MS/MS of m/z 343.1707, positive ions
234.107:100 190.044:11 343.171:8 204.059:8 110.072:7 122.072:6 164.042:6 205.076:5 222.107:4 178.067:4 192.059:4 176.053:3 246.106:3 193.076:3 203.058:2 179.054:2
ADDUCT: [M+H]+
FORMULA: C17H22N6S
PRECURSOR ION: C17H23N6S+
SMILES: Cc1nc(N2CC(c3n[nH]c(C)n3)C2)c2c(CC(C)C)csc2n1
NAME: 5-methyl-3-{1-[2-methyl-5-(2-methylpropyl)thieno[2,3-d]pyrimidin-4-yl]azetidin-3-yl}-1H-1,2,4-triazole
INSTRUMENT: Bruker timsTOF Pro 2
COLLISION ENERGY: 40 eV
CCS: 186.2
